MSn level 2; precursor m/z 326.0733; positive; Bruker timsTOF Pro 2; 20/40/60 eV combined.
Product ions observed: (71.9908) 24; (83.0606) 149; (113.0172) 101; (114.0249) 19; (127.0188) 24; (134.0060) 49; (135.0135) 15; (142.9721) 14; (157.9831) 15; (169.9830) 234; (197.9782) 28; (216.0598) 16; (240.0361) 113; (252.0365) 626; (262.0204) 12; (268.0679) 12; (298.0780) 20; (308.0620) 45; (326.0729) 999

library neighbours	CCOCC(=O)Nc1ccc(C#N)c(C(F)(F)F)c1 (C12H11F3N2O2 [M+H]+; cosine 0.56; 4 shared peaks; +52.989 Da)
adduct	[M+H]+
candidate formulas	C14H13ClF5N (+1.1 ppm), C14H16ClN3O2S (+2.6 ppm), C10H6F3N9O (+3.9 ppm); 82 CHNOPSFCl formulas within 10 ppm
formula	C14H16ClN3O2S
fragments	252.0365 C11H11ClN3S+; 169.9830 C7H5ClNS+; 83.0606 C4H7N2+
smiles	CCOCC(=O)Nc1cc(Cl)ccc1Sc1nccn1C
